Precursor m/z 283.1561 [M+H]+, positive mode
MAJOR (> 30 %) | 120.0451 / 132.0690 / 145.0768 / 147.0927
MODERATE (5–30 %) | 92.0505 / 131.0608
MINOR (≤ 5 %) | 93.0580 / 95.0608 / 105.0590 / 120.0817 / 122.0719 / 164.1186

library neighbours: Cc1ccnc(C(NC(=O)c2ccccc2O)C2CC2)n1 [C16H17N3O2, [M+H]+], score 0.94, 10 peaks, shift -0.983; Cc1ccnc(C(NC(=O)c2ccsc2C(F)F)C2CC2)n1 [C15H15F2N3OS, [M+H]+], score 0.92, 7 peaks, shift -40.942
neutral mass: 282.1481
formula: C16H18N4O
smiles: Cc1ccnc(C(NC(=O)Cc2cccnc2)C2CC2)n1
instrument: Bruker timsTOF Pro 2
collision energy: 40 eV
ccs: 176.9
